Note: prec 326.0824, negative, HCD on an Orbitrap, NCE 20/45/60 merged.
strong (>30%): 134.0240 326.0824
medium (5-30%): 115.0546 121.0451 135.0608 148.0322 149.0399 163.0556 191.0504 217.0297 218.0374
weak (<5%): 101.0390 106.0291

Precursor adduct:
[M-H]-
Neutral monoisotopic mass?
327.0907
Neutral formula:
C18H14FNO4
Parent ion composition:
C18H13FNO4-
Annotated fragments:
135.0608 C9H8F-; 134.0240 C7H4NO2-; 121.0451 C8H6F-; 106.0291 C6H4NO-
Compute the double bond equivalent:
12
Canonical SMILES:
CC(=O)C1=C(O)C(=O)N(c2ccc(O)cc2)C1c1cccc(F)c1
